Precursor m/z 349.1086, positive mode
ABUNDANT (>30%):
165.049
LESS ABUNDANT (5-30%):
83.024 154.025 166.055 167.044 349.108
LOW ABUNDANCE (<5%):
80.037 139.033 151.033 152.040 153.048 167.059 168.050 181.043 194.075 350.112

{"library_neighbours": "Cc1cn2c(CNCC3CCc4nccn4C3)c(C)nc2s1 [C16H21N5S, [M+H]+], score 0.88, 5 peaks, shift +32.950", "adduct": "[M+H]+", "neutral_mass": "348.1005", "candidate_formulas": "C11H25O8PS (+1.6 ppm), C14H21F5S2 (+2.4 ppm), C14H16N6O3S (+2.5 ppm), C12H26FO4PS2 (+5.5 ppm), C13H20N2O7S (+6.3 ppm); 106 CHNOPSFCl formulas within 10 ppm", "formula": "C14H16N6O3S", "fragments": "165.049 C8H9N2S+; 154.025 C5H4N3O3+; 139.033 C6H7N2S+", "smiles": "Cc1cn2c(CN(C)C(=O)c3c([N+](=O)[O-])cnn3C)c(C)nc2s1", "instrument": "Bruker timsTOF Pro 2", "collision_energy": "40 eV", "ccs": "174.7"}
